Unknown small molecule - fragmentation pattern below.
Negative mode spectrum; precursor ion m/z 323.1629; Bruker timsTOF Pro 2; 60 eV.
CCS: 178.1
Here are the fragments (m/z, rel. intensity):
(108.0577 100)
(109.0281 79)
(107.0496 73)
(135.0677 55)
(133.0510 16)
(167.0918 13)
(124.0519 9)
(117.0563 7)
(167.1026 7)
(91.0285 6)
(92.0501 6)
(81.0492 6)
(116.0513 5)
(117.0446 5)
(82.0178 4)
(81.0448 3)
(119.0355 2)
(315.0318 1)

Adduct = [M-H]-
Formula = C17H20N6O
Smiles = COC1CN(Cc2cnn(-c3ccccc3)c2)CC1c1c[nH]nn1
